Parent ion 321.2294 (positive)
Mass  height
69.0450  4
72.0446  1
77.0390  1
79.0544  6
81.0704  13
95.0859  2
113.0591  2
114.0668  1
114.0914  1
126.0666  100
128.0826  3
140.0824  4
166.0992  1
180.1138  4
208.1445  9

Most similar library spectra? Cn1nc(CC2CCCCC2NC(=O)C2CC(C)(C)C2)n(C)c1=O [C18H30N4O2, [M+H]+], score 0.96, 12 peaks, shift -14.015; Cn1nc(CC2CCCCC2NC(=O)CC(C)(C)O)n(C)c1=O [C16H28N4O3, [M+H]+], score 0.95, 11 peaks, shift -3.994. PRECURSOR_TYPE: [M+H]+. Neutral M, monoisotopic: 320.2212. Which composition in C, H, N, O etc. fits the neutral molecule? C17H28N4O2. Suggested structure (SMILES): CC1CC(C(=O)NC2CCCCC2Cc2nn(C)c(=O)n2C)C1. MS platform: Bruker timsTOF Pro 2. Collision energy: 60 eV. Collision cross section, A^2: 181.1.
